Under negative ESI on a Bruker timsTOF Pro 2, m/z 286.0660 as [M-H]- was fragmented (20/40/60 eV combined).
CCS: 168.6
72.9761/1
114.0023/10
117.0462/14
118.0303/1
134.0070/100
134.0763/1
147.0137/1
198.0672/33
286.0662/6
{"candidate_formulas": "C14H13N3O2S (+1.5 ppm), C11H17ClF3NS (+3.6 ppm), C7H16ClFN5O2P (+6.5 ppm); 41 CHNOPSFCl formulas within 10 ppm", "formula": "C14H13N3O2S", "groups": "amide; nitrile; thioether; benzene ring", "smiles": "Cc1cc(NC(=O)C(C)Sc2ccc(C#N)cc2)on1"}
